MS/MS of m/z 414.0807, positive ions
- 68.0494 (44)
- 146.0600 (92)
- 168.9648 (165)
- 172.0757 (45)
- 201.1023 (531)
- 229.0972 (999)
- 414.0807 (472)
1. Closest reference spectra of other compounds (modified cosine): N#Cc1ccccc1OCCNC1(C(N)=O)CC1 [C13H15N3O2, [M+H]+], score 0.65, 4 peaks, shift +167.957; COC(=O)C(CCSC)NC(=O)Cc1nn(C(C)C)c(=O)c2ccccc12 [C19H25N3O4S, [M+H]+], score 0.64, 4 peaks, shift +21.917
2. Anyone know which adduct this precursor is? [M+H]+
3. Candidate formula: C20H20BrN3O2
4. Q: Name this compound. N-[(4-BROMOPHENYL)METHYL]-3-(3,8-DIMETHYL-4-OXO-3,4-DIHYDROQUINAZOLIN-2-YL)PROPANAMIDE
5. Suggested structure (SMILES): Cc1cccc2c(=O)n(C)c(CCC(=O)NCc3ccc(Br)cc3)nc12
6. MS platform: Orbitrap ID-X
7. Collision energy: stepped or merged NCE 20/30/60
